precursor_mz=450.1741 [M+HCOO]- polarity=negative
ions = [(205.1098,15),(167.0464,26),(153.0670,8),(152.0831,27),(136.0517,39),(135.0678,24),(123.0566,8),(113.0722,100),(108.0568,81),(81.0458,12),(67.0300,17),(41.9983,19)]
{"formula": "C17H23N7O5", "precursor_ion": "C18H24N7O7-", "rdbe": "10", "groups": "amide, imide, urea, pyrrolidine, imidazole", "name": "Taltirelin", "smiles": "CN1C(=O)CC(C(=O)NC(Cc2cnc[nH]2)C(=O)N2CCCC2C(N)=O)NC1=O", "instrument": "Orbitrap ID-X", "collision_energy": "NCE 60%"}
